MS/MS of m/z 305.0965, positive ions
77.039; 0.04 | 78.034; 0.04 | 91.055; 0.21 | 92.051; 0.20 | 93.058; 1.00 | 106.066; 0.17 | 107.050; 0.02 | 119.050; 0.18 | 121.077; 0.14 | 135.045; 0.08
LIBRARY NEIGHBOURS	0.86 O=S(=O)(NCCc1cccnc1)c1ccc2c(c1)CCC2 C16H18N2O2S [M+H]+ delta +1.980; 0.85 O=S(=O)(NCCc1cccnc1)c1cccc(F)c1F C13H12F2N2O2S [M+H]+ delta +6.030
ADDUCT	[M+H]+
NEUTRAL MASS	304.0882
FORMULA	C15H16N2O3S
FRAGMENTS	93.058 C6H7N+; 92.051 C6H6N+; 91.055 C7H7+
RDBE	9
SMILES	O=S(=O)(NCCc1cccnc1)c1ccc2c(c1)CCO2
INSTRUMENT	Bruker timsTOF Pro 2
COLLISION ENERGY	60 eV
CCS	171.7
